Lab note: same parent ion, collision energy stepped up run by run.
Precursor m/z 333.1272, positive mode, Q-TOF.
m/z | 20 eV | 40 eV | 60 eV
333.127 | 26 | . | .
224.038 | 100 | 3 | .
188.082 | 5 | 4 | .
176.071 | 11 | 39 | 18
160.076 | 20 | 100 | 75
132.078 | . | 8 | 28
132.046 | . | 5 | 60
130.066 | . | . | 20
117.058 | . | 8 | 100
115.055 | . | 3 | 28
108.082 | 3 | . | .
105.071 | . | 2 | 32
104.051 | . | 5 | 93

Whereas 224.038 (C10H10NO3S+) is the most intense fragment under gentle conditions, 117.058 (C8H7N+) prevails under harsh ones.
The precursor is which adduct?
[M+H-H2O]+
What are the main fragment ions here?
224.038 C10H10NO3S+; 160.076 C10H10NO+; 132.046 C8H6NO+; 130.066 C9H8N+; 117.058 C8H7N+; 115.055 C9H7+; 104.051 C7H6N+
Which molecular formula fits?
C17H22N2O4S
2D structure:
O=C1CCCN1c1ccc(S(=O)(=O)N2CCC(O)(C3CC3)C2)cc1
